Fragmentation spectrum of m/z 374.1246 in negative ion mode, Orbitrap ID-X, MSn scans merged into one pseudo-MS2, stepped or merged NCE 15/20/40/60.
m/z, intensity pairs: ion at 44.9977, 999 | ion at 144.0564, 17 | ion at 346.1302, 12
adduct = [M+HCOO]-
formula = C19H15N5O
smiles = N#Cc1cccc(C(=O)N2CC(n3cc(-c4ccccc4)nn3)C2)c1
